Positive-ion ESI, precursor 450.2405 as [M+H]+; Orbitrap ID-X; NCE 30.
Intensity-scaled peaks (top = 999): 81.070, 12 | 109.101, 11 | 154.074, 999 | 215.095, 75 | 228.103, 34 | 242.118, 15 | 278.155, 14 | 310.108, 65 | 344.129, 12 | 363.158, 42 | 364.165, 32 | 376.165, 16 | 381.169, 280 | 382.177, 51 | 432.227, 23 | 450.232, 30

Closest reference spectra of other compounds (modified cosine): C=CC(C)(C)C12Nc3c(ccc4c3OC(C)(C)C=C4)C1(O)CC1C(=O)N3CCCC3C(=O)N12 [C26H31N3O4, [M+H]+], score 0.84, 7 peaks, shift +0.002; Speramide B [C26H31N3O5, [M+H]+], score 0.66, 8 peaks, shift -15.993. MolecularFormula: C26H31N3O4. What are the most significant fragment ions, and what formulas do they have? 381.169 C21H23N3O4+, 215.095 C13H13NO2+, 154.074 C7H10N2O2+. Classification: Organoheterocyclic compounds > Benzopyrans > 1-benzopyrans. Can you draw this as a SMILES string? C=CC(C)(C)C1(CC2NC(=O)C3CCCN3C2=O)C(=O)Nc2cc3c(cc21)C=CC(C)(C)O3. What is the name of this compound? Asperversiamide H.
